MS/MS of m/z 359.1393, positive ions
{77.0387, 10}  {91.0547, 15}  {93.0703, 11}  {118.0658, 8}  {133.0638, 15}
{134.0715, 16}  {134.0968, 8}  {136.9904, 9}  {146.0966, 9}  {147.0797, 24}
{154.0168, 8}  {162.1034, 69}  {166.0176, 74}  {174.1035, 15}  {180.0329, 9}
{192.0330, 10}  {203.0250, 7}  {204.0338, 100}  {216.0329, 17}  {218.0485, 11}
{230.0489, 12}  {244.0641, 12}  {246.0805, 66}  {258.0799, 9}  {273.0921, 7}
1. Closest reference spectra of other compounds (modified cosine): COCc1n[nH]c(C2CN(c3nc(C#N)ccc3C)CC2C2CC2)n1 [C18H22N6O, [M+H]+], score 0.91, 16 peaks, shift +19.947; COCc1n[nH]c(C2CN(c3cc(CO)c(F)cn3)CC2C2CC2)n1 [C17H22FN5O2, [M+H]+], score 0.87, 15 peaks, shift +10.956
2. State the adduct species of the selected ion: [M+H]+
3. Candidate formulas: C9H21Cl2FN10 (+2.4 ppm), C17H19ClN6O (+3.2 ppm), C10H22N4O10 (-4.4 ppm), C15H23FN4OS2 (+6.4 ppm), C18H14N8O (+8.3 ppm); 90 CHNOPSFCl formulas within 10 ppm
4. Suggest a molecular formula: C17H19ClN6O
5. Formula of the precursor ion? C17H20ClN6O+
6. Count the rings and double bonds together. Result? 11
7. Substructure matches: methoxy; nitrile; pyridine; pyrrolidine; aryl chloride
8. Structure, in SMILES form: COCc1n[nH]c(C2CN(c3ncc(C#N)cc3Cl)CC2C2CC2)n1
9. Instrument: Bruker timsTOF Pro 2
10. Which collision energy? 40 eV
11. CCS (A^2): 185.4
